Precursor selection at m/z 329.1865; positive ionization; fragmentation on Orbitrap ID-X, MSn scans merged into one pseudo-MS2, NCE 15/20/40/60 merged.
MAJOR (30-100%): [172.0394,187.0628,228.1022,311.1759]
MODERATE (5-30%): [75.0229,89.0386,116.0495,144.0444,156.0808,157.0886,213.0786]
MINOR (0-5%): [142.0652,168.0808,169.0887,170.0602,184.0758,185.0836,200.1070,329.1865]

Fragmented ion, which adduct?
[M+H]+
What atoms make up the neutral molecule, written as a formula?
C19H24N2O3
Putative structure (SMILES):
COc1ccc2c(c1)c(C(=O)NCC(O)C1CC1)c(C)n2C1CC1
